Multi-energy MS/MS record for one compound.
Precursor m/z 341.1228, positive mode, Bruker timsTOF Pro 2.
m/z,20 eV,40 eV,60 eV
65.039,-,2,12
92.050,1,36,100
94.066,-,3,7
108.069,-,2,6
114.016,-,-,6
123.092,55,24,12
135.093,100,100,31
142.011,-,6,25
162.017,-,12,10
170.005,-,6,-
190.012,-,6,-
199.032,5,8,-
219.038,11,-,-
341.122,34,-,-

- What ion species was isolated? [M+H]+
- Assign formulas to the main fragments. 219.038 C8H6F3N2O2+, 162.017 C6H3F3NO+
- From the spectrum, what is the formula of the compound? C15H15F3N4O2
- Connectivity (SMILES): CN(C)c1ncccc1CNC(=O)c1ccc(C(F)(F)F)c(=O)[nH]1
